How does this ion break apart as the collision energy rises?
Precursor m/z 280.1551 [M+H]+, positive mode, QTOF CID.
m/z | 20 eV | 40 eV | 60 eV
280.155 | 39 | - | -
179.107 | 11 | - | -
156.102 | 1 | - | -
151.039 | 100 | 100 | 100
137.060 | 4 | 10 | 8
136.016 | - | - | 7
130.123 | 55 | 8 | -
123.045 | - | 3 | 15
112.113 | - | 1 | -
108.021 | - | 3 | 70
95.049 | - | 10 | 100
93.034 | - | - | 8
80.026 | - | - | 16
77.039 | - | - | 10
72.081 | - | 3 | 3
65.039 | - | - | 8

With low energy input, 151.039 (C8H7O3+) is the prominent product ion; with high energy input, 95.049 (C6H7O+) is.
Question: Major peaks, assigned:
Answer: 151.039 C8H7O3+; 130.123 C7H16NO+; 123.045 C7H7O2+; 108.021 C6H4O2+; 95.049 C6H7O+; 80.026 C5H4O+
Question: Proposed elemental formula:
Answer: C15H21NO4
Question: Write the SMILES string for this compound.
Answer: COc1ccc(C(=O)N2CC(C)(C)OCC2C)c(O)c1
